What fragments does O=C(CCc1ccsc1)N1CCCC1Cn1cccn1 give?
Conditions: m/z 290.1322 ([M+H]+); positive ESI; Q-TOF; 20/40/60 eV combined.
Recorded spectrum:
strong (>30%): 84.0808 97.0110 222.0953
medium (5-30%): 152.1187 224.0922 290.1326
weak (<5%): 111.0266
